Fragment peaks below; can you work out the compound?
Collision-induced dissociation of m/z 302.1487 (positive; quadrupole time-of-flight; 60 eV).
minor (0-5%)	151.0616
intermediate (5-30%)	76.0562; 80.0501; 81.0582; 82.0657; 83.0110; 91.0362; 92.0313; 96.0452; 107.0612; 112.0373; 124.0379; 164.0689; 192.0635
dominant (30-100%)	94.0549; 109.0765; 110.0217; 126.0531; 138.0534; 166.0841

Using [M+H]+, the arithmetic 302.1487 - 1.0073 gives 301.1414 Da for M.
Searched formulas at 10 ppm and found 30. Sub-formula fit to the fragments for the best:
C10H20N7O2P -0.6 ppm, 87%
C14H18F3N3O +4.1 ppm, 94%
C12H15N9O +4.9 ppm, 84%
The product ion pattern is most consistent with C14H18F3N3O (mass error +4.1 ppm, RDBE 6).
Diagnostic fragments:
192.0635 C8H9F3NO+, loss of C6H10N2
166.0841 C7H11F3N+, loss of C7H8N2O
138.0534 C5H7F3N+, loss of C9H12N2O
126.0531 C4H7F3N+, loss of C10H12N2O
124.0379 C4H5F3N+, loss of C10H14N2O
112.0373 C3H5F3N+, loss of C11H14N2O
110.0217 C3H3F3N+, loss of C11H16N2O
109.0765 C6H9N2+, loss of C8H10F3NO
83.0110 C2H2F3+, loss of C12H17N3O
Note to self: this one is C(=O)(C1CCCN(CC(F)(F)F)C1)N(C)c1cccnc1, C14H18F3N3O.
